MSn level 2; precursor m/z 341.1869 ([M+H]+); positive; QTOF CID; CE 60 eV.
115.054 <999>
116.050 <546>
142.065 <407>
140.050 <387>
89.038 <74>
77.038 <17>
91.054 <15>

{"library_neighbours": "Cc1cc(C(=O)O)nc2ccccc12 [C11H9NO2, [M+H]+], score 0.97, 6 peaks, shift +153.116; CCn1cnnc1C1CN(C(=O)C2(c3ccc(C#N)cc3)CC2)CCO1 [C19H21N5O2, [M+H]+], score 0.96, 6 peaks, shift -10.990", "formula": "C20H24N2O3", "precursor_ion": "C20H25N2O3+", "smiles": "CC1CN(C(=O)C2(c3ccc(C#N)cc3)CC2)CC2(CCOCC2)O1"}
